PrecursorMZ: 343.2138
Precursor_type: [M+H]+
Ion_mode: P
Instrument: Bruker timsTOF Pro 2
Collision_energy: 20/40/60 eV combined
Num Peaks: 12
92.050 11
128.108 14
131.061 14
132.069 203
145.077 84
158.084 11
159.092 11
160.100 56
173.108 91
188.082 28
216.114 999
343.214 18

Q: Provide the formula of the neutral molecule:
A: C19H26N4O2
Q: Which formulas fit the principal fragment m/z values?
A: 216.114 C12H14N3O+, 173.108 C11H13N2+, 160.100 C10H12N2+, 145.077 C9H9N2+, 132.069 C8H8N2+
Q: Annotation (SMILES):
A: CCn1c(CCNC(=O)N2CCC3(CCO3)CC2)nc2ccccc21
